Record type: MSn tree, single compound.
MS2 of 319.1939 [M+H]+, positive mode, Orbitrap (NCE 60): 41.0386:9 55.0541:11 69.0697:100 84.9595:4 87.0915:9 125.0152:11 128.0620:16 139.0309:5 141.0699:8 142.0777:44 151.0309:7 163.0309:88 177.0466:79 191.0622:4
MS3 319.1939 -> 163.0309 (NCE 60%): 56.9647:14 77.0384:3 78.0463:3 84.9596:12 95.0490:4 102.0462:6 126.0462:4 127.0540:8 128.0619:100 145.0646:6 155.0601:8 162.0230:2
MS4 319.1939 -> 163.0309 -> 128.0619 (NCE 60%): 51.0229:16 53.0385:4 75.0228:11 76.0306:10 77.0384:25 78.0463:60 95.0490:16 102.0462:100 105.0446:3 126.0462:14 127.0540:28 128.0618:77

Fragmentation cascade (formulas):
C19H28ClN2+ -(C9H20N2)-> C10H8Cl+ -(Cl)-> C10H8+
{"formula": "C19H27ClN2", "smiles": "CC1(C)CCC(CN2CCNCC2)=C(c2ccc(Cl)cc2)C1"}
